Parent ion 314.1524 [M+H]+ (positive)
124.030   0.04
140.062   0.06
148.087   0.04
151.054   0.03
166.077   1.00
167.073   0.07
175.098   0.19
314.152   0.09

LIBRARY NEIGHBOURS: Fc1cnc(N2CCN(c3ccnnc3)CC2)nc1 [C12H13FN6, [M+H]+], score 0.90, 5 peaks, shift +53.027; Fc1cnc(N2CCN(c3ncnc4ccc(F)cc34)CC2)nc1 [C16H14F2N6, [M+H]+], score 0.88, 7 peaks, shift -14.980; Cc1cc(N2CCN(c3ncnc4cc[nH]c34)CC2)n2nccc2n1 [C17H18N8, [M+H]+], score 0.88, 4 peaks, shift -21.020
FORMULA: C15H16FN7
SMILES: c1nc(N2CCN(c3cc(C)nc4ccnn34)CC2)ncc1F
INSTRUMENT: Orbitrap ID-X
COLLISION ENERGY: 45% (normalized)
